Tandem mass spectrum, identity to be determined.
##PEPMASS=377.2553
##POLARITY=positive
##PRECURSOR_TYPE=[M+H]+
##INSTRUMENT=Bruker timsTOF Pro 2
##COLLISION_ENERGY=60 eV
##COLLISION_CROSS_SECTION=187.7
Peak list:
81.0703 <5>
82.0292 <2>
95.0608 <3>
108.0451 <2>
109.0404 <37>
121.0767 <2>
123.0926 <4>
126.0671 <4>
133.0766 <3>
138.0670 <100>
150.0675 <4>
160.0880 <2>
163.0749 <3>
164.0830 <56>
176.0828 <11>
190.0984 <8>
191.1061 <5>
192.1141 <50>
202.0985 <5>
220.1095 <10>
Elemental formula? C20H32N4O3
Which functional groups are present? amide, alcohol, methoxy, aniline nitrogen, piperidine, pyrimidine
Deduced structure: COc1ccnc(N2CCC(C(=O)NCC3(CCO)CCCCC3)CC2)n1
